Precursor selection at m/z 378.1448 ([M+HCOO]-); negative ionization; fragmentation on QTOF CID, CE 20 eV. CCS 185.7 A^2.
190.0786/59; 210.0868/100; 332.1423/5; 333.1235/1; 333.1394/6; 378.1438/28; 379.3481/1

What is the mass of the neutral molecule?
333.1464
MolecularFormula:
C15H19F4N3O
Can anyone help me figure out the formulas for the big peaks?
332.1423 C15H18F4N3O-, 210.0868 C7H11F3N3O-
Structure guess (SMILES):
O=C(NCCc1ccccc1F)NC1CCN(CC(F)(F)F)C1
So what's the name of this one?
1-[2-(2-fluorophenyl)ethyl]-3-[1-(2,2,2-trifluoroethyl)pyrrolidin-3-yl]urea
